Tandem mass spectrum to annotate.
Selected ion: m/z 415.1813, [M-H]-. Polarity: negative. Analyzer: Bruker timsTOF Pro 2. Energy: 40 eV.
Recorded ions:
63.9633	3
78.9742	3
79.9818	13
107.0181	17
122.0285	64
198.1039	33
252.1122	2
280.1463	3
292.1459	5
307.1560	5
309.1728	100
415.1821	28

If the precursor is [M-H]-, then M = 415.1813 + 1.0073 = 416.1886 Da.
Elemental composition C21H28N4O3S (+0.9 ppm, RDBE 10), picked from 128 formulas within 10 ppm.
What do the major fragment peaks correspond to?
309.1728 C18H21N4O-, loss of C3H6O2S
198.1039 C12H12N3-, loss of C9H15NO3S
122.0285 C3H8NO2S-, loss of C18H19N3O
107.0181 C3H7O2S-, loss of C18H20N4O
79.9818 H2NO2S-, loss of C21H25N3O
Name: N-{2-phenyl-2H,4H,5H,6H-cyclopenta[c]pyrazol-3-yl}-1-(propane-1-sulfonyl)piperidine-4-carboxamide; Formula: C21H28N4O3S; SMILES: CCCS(=O)(=O)N1CCC(C(=O)Nc2c3c(nn2-c2ccccc2)CCC3)CC1
